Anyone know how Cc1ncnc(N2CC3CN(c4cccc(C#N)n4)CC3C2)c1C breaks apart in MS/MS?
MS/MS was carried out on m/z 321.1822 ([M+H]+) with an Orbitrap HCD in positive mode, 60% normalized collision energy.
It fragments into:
mz = [109.076, 136.087, 146.071, 321.182, 132.055, 198.102, 150.102, 190.134, 44.049, 67.054, 188.118, 120.055, 79.054, 124.087, 184.087, 170.071]
I = [1.000, 0.386, 0.294, 0.168, 0.129, 0.107, 0.098, 0.065, 0.058, 0.054, 0.054, 0.050, 0.050, 0.043, 0.031, 0.028]
